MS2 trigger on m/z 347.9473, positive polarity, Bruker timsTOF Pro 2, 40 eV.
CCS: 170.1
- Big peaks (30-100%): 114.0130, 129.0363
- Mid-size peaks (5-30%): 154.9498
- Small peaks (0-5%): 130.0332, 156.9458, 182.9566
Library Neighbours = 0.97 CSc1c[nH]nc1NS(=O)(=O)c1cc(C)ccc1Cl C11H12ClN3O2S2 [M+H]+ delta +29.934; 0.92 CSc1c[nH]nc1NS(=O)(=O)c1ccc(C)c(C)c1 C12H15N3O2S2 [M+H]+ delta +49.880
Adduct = [M+H]+
Formula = C10H10BrN3O2S2
Fragments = 154.9498 C6H4Br+, 114.0130 C3H4N3S+
Rdbe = 7
Groups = sulfonamide; thioether; benzene ring; pyrazole; aryl bromide
Smiles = CSc1c[nH]nc1NS(=O)(=O)c1ccc(Br)cc1
